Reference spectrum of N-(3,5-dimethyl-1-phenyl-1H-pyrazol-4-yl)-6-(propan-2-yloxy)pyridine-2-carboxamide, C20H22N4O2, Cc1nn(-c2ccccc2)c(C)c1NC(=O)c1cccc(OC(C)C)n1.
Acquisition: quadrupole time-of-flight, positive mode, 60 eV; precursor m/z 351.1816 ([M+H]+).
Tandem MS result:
#m/e  abundance
66.035  11
77.040  48
78.035  13
94.029  100
95.061  10
96.045  9
104.050  12
118.066  77
130.066  22
144.079  19
145.077  20
169.077  9
171.091  22
186.103  11
214.098  19
